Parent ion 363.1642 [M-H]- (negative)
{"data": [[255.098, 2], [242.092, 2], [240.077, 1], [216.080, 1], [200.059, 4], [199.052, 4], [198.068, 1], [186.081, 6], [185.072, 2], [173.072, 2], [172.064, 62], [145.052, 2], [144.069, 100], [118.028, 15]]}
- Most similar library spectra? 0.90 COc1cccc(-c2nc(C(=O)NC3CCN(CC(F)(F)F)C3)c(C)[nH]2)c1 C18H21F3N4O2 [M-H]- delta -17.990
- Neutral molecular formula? C18H22F2N4O2
- Structure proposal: COc1cccc(-c2nc(C(=O)NC3CCN(CC(F)F)C3)c(C)[nH]2)c1
- Give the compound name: N-[1-(2,2-difluoroethyl)pyrrolidin-3-yl]-2-(3-methoxyphenyl)-5-methyl-1H-imidazole-4-carboxamide
- MS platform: Bruker timsTOF Pro 2
- Collision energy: 60 eV
- CCS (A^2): 199.0
